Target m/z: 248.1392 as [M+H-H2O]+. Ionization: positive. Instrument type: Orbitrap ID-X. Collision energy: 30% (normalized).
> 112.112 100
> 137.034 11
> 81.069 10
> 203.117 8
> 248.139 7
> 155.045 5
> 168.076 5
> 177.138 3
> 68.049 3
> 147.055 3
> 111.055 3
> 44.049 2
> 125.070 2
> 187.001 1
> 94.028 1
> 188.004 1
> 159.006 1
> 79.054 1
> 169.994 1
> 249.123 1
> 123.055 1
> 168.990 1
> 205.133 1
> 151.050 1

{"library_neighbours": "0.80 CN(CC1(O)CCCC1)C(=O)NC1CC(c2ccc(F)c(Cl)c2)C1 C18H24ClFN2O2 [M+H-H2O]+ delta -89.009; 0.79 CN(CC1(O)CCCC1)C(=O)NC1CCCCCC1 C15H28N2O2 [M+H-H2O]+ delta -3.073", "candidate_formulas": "C11H21F2N3S (+0.2 ppm), C13H19N3O3 (-0.6 ppm), C8H20ClN7O (+2.6 ppm), C7H20N7O2P (+3.3 ppm), C10H20FN3O4 (-4.9 ppm)", "formula": "C13H19N3O3", "fragments": "203.117 C12H15N2O+; 177.138 C11H17N2+; 168.076 C7H10N3O2+; 137.034 C6H5N2O2+; 112.112 C7H14N+; 81.069 C6H9+; 68.049 C4H6N+", "smiles": "CN(CC1(O)CCCC1)C(=O)c1cc(C(N)=O)c[nH]1"}
